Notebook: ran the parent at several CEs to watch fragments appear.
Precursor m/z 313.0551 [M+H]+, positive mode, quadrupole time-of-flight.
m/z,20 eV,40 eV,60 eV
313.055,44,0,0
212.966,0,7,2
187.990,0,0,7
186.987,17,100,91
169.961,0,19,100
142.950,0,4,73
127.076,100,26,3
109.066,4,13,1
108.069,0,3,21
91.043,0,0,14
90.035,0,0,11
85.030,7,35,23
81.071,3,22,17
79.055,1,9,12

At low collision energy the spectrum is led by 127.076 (C7H11O2+); at high energy, 169.961 (C6H5BrN+) takes over.
Peak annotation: 186.987 C6H8BrN2+; 169.961 C6H5BrN+; 127.076 C7H11O2+; 109.066 C7H9O+; 108.069 C6H8N2+; 91.043 C6H5N+; 90.035 C6H4N+; 85.030 C4H5O2+
Formula: C13H17BrN2O2
Suggested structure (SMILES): Cc1nc(NC(=O)CCC2CCCO2)ccc1Br
Proper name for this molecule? N-(5-bromo-6-methylpyridin-2-yl)-3-(oxolan-2-yl)propanamide
